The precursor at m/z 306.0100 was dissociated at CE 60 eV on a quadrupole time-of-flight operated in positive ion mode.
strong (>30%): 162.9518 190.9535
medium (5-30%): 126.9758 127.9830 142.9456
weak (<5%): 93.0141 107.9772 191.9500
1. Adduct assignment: [M+H]+
2. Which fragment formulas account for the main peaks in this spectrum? 162.9518 C6H2Cl2F+, 127.9830 C6H2ClF+, 126.9758 C6HClF+
3. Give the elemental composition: C12H10Cl2FNO3
4. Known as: (2R)-1-(2,4-dichloro-5-fluorobenzoyl)pyrrolidine-2-carboxylic acid
5. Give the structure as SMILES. O=C(O)C1CCCN1C(=O)c1cc(F)c(Cl)cc1Cl
